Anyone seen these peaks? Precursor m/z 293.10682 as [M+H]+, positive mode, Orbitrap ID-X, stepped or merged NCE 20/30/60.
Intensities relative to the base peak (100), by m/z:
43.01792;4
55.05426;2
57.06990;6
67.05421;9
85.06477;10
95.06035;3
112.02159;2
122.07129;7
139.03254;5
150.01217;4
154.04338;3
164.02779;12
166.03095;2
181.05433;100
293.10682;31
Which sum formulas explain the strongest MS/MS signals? 181.05433 C7H9N4S+, 164.02779 C7H6N3S+, 150.01217 C6H4N3S+, 139.03254 C6H7N2S+, 85.06477 C5H9O+, 67.05421 C5H7+, 57.06990 C4H9+, 43.01792 C2H3O+
Diagnostic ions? 57.06990 = butyl cation
Assigned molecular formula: C13H16N4O2S
Give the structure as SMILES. Cn1cc(-c2csc(NC(=O)C3CCOCC3)n2)cn1
